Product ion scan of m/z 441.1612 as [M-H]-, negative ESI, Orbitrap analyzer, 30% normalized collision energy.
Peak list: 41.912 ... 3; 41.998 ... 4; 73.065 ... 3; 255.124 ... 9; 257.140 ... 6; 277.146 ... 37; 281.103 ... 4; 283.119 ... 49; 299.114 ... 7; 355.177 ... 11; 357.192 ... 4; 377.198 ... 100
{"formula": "C19H27FN4O5S", "smiles": "CN1c2cc(F)c(NC(=O)C3CCCN(C(=O)OC(C)(C)C)C3)cc2N(C)S1(=O)=O"}
